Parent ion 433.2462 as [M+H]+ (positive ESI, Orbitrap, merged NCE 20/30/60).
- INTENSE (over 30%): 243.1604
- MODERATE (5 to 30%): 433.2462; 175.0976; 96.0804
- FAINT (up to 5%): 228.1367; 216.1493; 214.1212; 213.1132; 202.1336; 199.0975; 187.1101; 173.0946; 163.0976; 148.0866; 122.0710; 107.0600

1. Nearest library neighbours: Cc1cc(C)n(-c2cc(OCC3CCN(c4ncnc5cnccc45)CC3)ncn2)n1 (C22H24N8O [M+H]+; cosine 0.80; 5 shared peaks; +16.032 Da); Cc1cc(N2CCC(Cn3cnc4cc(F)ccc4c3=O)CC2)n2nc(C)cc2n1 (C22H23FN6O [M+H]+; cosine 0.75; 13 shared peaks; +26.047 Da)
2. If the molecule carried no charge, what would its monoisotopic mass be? 432.2386
3. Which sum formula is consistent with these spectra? C23H28N8O
4. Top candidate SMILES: c1(OCC2CCN(c3cc(C)nc4cc(C)nn34)CC2)cc(-n2nc(C)cc2C)ncn1
